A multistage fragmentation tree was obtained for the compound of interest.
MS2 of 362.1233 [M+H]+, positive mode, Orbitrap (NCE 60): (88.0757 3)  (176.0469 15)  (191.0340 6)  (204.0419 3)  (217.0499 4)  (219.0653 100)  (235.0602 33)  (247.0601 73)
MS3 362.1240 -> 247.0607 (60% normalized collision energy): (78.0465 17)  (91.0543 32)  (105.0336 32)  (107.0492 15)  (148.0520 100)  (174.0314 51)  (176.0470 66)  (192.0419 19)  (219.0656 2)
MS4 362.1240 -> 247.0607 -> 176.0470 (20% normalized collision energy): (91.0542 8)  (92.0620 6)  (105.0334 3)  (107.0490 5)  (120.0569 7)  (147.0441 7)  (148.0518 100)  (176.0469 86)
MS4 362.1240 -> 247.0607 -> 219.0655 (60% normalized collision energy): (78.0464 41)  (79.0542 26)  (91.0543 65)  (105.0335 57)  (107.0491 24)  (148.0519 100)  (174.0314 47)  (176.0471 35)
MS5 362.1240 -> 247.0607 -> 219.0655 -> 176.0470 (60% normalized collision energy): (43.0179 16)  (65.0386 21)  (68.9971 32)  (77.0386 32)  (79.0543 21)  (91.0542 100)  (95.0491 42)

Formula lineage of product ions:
C18H20NO7+ -(C5H9NO2)-> C13H11O5+ -(C3H3O2)-> C10H8O3+
C18H20NO7+ -(C5H9NO2)-> C13H11O5+ -(CO)-> C12H11O4+ -(C2H3O)-> C10H8O3+
{"formula": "C18H19NO7", "smiles": "COc1cc2c(C)c(CC(=O)N3CCOCC3)c(=O)oc2c(C=O)c1O"}
